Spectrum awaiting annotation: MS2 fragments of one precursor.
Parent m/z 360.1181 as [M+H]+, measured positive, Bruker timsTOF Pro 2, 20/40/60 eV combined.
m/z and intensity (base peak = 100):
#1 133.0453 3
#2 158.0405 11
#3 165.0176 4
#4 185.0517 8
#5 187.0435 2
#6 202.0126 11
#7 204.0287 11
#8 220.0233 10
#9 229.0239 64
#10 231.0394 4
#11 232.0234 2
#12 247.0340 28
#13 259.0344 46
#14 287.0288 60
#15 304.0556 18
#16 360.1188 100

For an [M+H]+ ion, the uncharged species has mass 360.1181 - 1.0073 = 359.1108 Da.
Accurate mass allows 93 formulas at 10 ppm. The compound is C18H18FN3O2S (+1.2 ppm, 11 rings plus double bonds).
Explained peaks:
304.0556 C14H11FN3O2S+, loss of butene (C4H8)
287.0288 C14H8FN2O2S+, loss of C4H11N
259.0344 C13H8FN2OS+, loss of C5H11NO
247.0340 C12H8FN2OS+, loss of C6H11NO
231.0394 C12H8FN2S+, loss of C6H11NO2
229.0239 C12H6FN2S+, loss of C6H13NO2
Putative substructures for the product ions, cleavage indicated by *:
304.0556 *NC(=O)COc1ncnc2scc(-c3ccc(F)cc3)c12
287.0288 *C(=O)COc1ncnc2scc(-c3ccc(F)cc3)c12
259.0344 *COc1ncnc2scc(-c3ccc(F)cc3)c12
247.0340 *Oc1ncnc2scc(-c3ccc(F)cc3)c12
Structure: CC(C)(C)NC(=O)COc1ncnc2scc(-c3ccc(F)cc3)c12 (C18H18FN3O2S).
